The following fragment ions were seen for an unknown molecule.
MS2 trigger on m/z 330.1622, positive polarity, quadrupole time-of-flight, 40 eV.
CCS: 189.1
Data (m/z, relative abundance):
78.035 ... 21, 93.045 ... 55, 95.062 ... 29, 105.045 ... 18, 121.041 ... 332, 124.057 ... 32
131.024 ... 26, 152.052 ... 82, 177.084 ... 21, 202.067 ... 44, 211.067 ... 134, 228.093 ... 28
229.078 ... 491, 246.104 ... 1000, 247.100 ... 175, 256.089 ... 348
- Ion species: [M+H]+
- Which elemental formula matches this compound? C18H20FN3O2
- Suggested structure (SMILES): Cc1cc(NC(=O)c2ccc(NC(=O)C(C)(C)C)nc2)ccc1F
